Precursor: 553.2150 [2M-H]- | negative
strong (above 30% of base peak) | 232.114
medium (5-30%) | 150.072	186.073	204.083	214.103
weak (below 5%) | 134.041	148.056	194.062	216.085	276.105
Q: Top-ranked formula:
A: C15H16FNO3
Q: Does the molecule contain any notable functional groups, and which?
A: carboxylic acid; amide; benzene ring; aryl fluoride
Q: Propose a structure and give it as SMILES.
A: O=C(O)C1Cc2cc(F)ccc2N(C(=O)C2CCC2)C1
Q: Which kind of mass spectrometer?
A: Bruker timsTOF Pro 2
Q: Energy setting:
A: 60 eV
Q: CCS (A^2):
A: 229.8
